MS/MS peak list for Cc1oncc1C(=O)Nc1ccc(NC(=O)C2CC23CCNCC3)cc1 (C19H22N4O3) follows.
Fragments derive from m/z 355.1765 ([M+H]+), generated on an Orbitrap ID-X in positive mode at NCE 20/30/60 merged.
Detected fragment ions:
81.0695: 21 C6H9+
91.0538: 15 C7H7+
107.0600: 25 C6H7N2+
109.0644: 21 C7H9O+
138.0911: 24 C8H12NO+
151.0612: 12
217.1338: 28 C13H17N2O+
246.1602: 100 C14H20N3O+
